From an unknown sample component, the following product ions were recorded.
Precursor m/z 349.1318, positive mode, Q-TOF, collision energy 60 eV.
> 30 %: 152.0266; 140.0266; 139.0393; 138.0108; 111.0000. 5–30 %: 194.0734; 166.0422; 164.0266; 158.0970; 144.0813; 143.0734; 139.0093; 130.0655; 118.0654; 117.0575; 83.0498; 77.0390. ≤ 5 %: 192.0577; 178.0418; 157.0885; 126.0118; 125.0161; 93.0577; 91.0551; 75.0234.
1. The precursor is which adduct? [M+H]+
2. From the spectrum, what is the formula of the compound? C18H21ClN2O3
3. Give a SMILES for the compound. Cc1cc(CO)oc1C(=O)NC1CCCN(c2ccccc2Cl)C1
4. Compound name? N-[1-(2-chlorophenyl)piperidin-3-yl]-5-(hydroxymethyl)-3-methylfuran-2-carboxamide
